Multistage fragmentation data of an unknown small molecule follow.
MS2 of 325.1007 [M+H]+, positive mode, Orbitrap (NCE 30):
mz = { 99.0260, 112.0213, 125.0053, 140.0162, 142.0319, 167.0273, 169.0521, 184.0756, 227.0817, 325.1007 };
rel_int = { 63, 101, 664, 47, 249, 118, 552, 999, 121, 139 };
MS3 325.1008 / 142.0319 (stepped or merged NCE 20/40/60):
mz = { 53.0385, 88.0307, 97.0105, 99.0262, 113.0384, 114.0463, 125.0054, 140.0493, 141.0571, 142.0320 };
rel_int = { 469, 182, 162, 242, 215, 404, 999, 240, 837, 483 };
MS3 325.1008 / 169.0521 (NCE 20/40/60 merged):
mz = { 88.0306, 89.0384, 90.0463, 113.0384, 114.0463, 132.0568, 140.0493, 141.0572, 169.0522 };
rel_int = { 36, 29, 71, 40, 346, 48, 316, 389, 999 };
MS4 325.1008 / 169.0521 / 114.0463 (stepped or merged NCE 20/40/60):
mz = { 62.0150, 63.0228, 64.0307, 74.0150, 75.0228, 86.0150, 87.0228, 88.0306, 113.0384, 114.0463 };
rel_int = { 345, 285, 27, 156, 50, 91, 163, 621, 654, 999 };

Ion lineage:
C18H17N2O2S+, minus C12H9NO gives C6H8NOS+
C18H17N2O2S+, minus C7H10NOS gives C11H7NO+, minus C2HNO gives C9H6+
Give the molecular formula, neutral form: C18H16N2O2S. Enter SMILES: s1ccc(C)c1C(=O)NN=Cc1ccc(OC)c2ccccc12. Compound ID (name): N'-[(4-methoxy-1-naphthyl)methylene]-3-methyl-2-thiophenecarbohydrazide.
